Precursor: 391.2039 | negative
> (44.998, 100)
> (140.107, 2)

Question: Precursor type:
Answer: [M+HCOO]-
Question: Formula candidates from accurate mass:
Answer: C20H27FN2O2 (+0.1 ppm), C21H31O2P (-1.4 ppm), C15H28ClFN6 (+2.6 ppm), C23H26N2O (+3.4 ppm); 15 CHNOPSFCl formulas within 5 ppm
Question: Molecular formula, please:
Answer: C20H27FN2O2
Question: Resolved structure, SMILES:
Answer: O=C(CCC1CCCC1)NCC1CC(=O)N(Cc2ccc(F)cc2)C1
Question: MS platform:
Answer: Orbitrap ID-X
Question: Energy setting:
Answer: NCE 60
